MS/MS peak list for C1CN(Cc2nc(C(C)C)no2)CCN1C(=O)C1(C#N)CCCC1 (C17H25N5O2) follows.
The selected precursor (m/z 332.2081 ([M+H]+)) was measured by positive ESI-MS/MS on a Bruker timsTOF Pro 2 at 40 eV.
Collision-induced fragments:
Large (30-100%): m/z 220.1452 [C12H18N3O+]
Medium (5-30%): m/z 165.1028 [C9H13N2O+], 191.1184 [C11H15N2O+], 98.0839 [C5H10N2+], 94.0651 [C6H8N+]
Small (0-5%): m/z 67.0541 [C5H7+], 149.1064 [C9H13N2+]
